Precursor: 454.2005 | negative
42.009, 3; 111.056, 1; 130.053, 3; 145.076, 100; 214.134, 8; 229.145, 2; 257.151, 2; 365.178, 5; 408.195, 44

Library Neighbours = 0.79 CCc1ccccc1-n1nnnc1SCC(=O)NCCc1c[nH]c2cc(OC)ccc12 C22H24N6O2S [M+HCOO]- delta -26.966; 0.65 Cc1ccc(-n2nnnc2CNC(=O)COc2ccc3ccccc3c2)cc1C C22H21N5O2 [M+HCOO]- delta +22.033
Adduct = [M+HCOO]-
Formula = C21H24FN7O
Precursor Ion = C22H25FN7O3-
Fragments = 408.195 C21H23FN7O-
Smiles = CCc1cccc(-n2nnnc2N2CCN(C(=O)Nc3ccc(C)c(F)c3)CC2)c1
Name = 4-[1-(3-ETHYLPHENYL)-1H-1,2,3,4-TETRAZOL-5-YL]-N-(3-FLUORO-4-METHYLPHENYL)PIPERAZINE-1-CARBOXAMIDE
Instrument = Orbitrap ID-X
Collision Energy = merged NCE 15/20/60
